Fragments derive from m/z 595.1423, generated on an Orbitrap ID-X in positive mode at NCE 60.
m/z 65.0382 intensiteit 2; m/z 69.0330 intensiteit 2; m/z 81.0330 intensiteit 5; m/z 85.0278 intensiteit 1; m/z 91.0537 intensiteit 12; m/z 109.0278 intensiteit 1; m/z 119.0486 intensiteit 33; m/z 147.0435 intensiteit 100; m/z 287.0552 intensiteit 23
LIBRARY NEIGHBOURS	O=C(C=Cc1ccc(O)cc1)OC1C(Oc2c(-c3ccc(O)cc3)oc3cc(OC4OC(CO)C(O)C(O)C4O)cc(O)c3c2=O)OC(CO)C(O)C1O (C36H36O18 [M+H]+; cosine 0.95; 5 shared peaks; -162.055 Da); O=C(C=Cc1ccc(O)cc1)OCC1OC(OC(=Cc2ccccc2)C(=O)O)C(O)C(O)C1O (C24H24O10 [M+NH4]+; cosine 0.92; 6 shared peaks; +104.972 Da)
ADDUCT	[M+H]+
FORMULA	C30H26O13
PRECURSOR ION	C30H27O13+
FRAGMENTS	287.0552 C15H11O6+; 147.0435 C9H7O2+; 119.0486 C8H7O+; 91.0537 C7H7+; 81.0330 C5H5O+
NP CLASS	Shikimates and Phenylpropanoids; Flavonoids
SMILES	O=C(C=Cc1ccc(O)cc1)OCC1OC(Oc2c(-c3ccc(O)cc3)oc3cc(O)cc(O)c3c2=O)C(O)C(O)C1O
NAME	Tiliroside
REPORTED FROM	Quercus ilex, Phlomoides spectabilis, Pteridium aquilinum, Platanus orientalis, among others
